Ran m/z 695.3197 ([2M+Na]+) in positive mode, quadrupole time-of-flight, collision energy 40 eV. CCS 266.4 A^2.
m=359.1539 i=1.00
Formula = C18H22F2N2O2
Fragments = 359.1539 C18H22F2N2NaO2+
